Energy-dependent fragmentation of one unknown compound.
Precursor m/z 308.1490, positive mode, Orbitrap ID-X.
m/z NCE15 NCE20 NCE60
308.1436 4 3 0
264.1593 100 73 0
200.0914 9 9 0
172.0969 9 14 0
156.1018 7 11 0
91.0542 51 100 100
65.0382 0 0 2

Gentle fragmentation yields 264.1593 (C15H22NO3+) as the main ion, while stronger fragmentation makes 91.0542 (C7H7+) the main ion.
Precursor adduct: [M+H]+
Q: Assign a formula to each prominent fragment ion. 264.1593 C15H22NO3+, 172.0969 C8H14NO3+, 156.1018 C8H14NO2+, 91.0542 C7H7+
Which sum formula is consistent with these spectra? C16H21NO5
Best-matching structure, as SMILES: COC(=O)C1CCC(CO)N(C(=O)OCc2ccccc2)C1
